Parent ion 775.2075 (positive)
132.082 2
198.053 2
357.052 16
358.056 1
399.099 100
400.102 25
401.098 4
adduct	[2M+Na]+
formula	C18H20N2O5S
smiles	CC(C)Oc1ccc(S(=O)(=O)N2CCC(C(=O)O)c3ccccc32)cn1
instrument	Bruker timsTOF Pro 2
collision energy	60 eV
ccs	278.2
